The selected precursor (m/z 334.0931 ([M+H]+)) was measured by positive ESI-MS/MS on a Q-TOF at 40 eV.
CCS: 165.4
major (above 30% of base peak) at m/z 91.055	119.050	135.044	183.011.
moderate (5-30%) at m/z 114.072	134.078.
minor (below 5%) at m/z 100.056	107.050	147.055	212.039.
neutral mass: 333.0846
precursor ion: C14H18F2NO4S+
fragments: 183.011 C8H7O3S+, 134.078 C6H10F2N+, 119.050 C8H7O+, 114.072 C6H9FN+, 91.055 C7H7+
diagnostic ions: 91.055 = benzyl/tropylium
formula: C14H17F2NO4S
rdbe: 6
groups: alcohol, sulfonamide, benzene ring, piperidine
smiles: O=S(=O)(c1cccc2c1OCC2)N1CCC(F)(F)C(CO)C1
